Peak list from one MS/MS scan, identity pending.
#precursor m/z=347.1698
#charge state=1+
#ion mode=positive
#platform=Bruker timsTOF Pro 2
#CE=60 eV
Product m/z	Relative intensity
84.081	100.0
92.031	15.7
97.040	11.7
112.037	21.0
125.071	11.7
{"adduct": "[M+H]+", "neutral_mass": "346.1617", "precursor_ion": "C15H22F3N4O2+", "fragments": "112.037 C3H5F3N+; 92.031 C3H4F2N+; 84.081 C5H10N+", "diagnostic_ions": "84.081 = tetrahydropyridinium (piperidine type)", "formula": "C15H21F3N4O2", "rdbe": "6", "groups": "amide; secondary amine; piperidine; trifluoromethyl", "smiles": "O=C(CNCC(F)(F)F)N1CCCCC1c1nnc(C2CCC2)o1"}
